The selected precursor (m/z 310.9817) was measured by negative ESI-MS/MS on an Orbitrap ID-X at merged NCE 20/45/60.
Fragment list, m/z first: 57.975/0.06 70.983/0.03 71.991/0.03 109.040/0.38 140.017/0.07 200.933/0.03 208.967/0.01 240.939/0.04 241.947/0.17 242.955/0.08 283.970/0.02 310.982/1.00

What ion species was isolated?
[M-H]-
Neutral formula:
C13H10Cl2N2OS
Give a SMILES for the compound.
O=C(Nc1nc(-c2ccc(Cl)c(Cl)c2)cs1)C1CC1
